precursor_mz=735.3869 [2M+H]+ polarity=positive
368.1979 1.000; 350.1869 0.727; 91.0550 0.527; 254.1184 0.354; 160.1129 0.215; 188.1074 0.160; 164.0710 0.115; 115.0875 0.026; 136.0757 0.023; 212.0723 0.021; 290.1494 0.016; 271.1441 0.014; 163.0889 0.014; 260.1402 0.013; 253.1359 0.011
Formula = C21H25N3O3
Rdbe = 11
Smiles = CC(C)c1cc(C(=O)NC2CCCN(Cc3ccccc3)C2=O)cc(O)n1
Instrument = Bruker timsTOF Pro 2
Collision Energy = 60 eV
Ccs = 270.4
